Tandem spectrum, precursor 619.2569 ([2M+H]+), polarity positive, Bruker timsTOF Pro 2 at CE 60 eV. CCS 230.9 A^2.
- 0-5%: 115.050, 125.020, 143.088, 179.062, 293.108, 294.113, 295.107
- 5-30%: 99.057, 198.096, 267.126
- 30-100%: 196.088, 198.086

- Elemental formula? C15H20ClN3O2
- Assigned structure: CC(NC(N)=O)C(=O)N1CCCCC1c1cccc(Cl)c1
